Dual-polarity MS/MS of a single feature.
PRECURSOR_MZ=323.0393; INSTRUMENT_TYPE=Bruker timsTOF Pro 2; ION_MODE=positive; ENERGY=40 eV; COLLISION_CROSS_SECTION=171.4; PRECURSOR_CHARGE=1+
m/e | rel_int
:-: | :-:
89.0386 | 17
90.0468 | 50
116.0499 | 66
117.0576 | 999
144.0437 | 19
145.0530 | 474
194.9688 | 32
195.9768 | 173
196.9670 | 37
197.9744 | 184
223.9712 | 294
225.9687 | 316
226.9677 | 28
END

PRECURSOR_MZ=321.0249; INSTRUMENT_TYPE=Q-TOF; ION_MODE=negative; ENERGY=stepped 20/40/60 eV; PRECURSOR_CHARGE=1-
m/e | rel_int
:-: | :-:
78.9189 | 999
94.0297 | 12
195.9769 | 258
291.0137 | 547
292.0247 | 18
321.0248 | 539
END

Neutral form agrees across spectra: 322.0320 from 323.0393 as [M+H]+; 322.0322 from 321.0249 as [M-H]-.
Which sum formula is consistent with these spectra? C14H15BrN2O2
Peak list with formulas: from the [M+H]+ precursor, 223.9712 C9H7BrNO+, 195.9768 C8H7BrN+, 145.0530 C9H7NO+, 117.0576 C8H7N+, 116.0499 C8H6N+
Connectivity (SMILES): O=C(NC1C2COCC21)c1cc(Br)cnc1C1CC1
